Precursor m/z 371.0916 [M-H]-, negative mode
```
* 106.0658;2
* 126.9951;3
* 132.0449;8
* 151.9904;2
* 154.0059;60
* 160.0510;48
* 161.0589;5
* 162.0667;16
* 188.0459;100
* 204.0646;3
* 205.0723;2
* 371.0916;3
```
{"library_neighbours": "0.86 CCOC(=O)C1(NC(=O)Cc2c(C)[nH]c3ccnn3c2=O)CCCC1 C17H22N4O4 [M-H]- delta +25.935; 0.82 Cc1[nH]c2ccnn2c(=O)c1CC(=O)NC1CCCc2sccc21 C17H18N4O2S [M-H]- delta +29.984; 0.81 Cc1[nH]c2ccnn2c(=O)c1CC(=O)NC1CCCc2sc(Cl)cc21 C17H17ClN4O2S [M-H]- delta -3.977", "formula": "C18H17ClN4O3", "groups": "amide; benzene ring; pyrazole; pyrimidine; aryl chloride", "smiles": "Cc1nc2cc[nH]n2c(=O)c1CC(=O)NC1CCOc2c(Cl)cccc21", "instrument": "Orbitrap ID-X", "collision_energy": "45% (normalized)"}
